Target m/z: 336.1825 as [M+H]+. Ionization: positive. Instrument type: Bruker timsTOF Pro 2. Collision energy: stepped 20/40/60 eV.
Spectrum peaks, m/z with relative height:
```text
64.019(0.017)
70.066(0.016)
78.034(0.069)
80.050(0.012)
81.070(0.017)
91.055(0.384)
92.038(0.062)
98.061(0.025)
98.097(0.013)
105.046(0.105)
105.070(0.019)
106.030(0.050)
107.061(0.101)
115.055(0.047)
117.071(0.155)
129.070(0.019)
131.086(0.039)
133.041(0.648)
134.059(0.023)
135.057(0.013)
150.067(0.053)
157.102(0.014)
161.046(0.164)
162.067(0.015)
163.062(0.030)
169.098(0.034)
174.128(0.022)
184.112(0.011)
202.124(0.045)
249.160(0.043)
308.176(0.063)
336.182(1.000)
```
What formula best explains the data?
C19H21N5O
What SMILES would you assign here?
Cn1nnc2cc(C(=O)N3CCCC3CCc3ccccc3)cnc21
Which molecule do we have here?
1-{3-methyl-3H-[1,2,3]triazolo[4,5-b]pyridine-6-carbonyl}-2-(2-phenylethyl)pyrrolidine
